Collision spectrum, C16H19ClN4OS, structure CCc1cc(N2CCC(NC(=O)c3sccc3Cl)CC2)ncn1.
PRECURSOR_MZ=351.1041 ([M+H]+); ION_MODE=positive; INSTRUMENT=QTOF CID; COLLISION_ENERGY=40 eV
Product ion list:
mz,intensity
124.087,9
136.087,100
144.951,60
162.103,15
190.134,56
199.993,4
228.025,4
233.140,2
351.105,29
